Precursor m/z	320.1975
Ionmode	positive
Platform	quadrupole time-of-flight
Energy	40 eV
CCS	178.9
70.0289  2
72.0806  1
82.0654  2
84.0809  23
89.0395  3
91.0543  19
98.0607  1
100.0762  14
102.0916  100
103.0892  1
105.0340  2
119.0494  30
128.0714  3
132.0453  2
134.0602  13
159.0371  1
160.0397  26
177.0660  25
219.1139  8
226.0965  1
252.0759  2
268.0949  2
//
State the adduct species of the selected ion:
[M+H]+
Exact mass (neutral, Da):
319.1896
Candidate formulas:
C10H25N9OS (-0.2 ppm), C17H25N3O3 (+2.0 ppm), C14H29N3O3S (-8.6 ppm); 16 CHNOPSFCl formulas within 10 ppm
Composition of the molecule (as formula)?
C17H25N3O3
Note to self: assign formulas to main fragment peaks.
177.0660 C9H9N2O2+; 160.0397 C9H6NO2+; 119.0494 C8H7O+; 102.0916 C5H12NO+; 84.0809 C5H10N+
Groups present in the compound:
amide; urea; benzene ring; morpholine
Structure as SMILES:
CC(C)NC(=O)c1cccc(CNC(=O)N2CCOC(C)C2)c1
